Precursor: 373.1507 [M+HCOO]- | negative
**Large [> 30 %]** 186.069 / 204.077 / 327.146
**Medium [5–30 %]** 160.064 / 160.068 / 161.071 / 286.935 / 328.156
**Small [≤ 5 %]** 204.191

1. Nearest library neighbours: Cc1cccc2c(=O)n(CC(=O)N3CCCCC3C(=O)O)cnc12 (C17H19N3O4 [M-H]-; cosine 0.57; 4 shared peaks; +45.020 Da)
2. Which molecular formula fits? C17H20N4O3
3. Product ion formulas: 327.146 C17H19N4O3-; 204.077 C10H10N3O2-; 186.069 C10H8N3O-
4. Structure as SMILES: CCn1c(=O)[nH]c2cc(C(=O)NC(C)c3c(C)noc3C)ccc21
5. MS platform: Bruker timsTOF Pro 2
6. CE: 40 eV
7. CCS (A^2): 203.9
